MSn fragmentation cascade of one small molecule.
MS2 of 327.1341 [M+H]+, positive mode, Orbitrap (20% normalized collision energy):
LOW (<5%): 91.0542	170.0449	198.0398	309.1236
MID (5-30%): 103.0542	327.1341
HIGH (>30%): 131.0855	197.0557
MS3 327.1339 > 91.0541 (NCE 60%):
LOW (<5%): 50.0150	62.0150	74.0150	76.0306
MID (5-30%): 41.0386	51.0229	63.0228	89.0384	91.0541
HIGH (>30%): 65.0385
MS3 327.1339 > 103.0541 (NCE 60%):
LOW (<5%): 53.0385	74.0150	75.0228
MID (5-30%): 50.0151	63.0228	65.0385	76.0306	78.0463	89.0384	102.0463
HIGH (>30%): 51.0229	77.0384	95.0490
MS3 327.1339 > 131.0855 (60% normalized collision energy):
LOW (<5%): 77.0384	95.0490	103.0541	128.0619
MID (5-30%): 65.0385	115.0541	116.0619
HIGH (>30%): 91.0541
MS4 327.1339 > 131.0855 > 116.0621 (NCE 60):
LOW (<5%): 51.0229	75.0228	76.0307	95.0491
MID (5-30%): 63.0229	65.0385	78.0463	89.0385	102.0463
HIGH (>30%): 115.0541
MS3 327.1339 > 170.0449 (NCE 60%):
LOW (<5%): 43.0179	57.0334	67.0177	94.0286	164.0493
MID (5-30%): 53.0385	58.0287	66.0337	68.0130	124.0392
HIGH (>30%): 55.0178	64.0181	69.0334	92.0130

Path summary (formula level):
C18H19N2O4+ -(C11H12N2O4)-> C7H7+
C18H19N2O4+ -(C10H12N2O4)-> C8H7+
C18H19N2O4+ -(C8H8N2O4)-> C10H11+ -(CH3)-> C9H8+
Neutral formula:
C18H18N2O4
Output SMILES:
C1(CNC(=O)c2cc(OC)cc(C(=O)O)n2)(c2ccccc2)CC1
